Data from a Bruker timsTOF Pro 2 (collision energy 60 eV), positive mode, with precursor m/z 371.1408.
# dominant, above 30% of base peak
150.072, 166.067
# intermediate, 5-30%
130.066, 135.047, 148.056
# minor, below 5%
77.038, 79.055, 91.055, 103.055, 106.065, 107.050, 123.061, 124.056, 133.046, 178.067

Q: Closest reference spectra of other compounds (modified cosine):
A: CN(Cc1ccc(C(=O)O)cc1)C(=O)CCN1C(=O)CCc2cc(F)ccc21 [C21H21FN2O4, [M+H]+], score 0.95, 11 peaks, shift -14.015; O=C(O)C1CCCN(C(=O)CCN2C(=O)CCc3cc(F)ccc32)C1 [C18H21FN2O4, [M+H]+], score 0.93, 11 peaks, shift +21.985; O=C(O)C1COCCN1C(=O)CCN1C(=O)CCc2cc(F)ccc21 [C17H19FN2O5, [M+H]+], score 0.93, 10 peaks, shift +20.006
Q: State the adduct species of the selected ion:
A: [M+H]+
Q: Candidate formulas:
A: C20H19FN2O4 (+1.7 ppm), C23H18F4 (-2.5 ppm), C17H23FN2O4S (-7.4 ppm), C9H20F5N6O2P (+8.0 ppm); 106 CHNOPSFCl formulas within 10 ppm
Q: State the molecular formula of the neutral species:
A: C20H19FN2O4
Q: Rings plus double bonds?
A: 12
Q: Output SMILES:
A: c1ccc(C(=O)O)cc1CNC(=O)CCN1C(=O)CCc2cc(F)ccc21
